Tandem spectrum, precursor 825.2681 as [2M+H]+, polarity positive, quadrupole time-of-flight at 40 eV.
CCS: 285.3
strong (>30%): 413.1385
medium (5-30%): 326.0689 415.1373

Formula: C21H21ClN4O3
Smiles: CN(CC(=O)N1CCOCC1)C(=O)c1ccc2ncn(-c3ccc(Cl)cc3)c2c1
